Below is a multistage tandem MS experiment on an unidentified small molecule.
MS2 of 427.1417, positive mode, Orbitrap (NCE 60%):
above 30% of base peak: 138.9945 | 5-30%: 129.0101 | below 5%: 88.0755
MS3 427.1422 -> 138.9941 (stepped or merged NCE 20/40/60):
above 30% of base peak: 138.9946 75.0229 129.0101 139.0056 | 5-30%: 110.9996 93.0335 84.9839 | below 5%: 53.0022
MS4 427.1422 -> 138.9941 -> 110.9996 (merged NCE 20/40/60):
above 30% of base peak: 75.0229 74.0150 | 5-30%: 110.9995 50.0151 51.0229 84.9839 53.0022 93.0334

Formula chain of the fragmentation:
C23H24ClN2O4+ -(C16H20N2O3)-> C7H4ClO+ -(CO)-> C6H4Cl+
{"adduct": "[M+H]+", "formula": "C23H23ClN2O4", "class": "Indoles and derivatives / Benzoylindoles", "smiles": "COc1ccc2c(c1)c(CC(=O)N1CCOCC1)c(C)n2C(=O)c1ccc(Cl)cc1"}
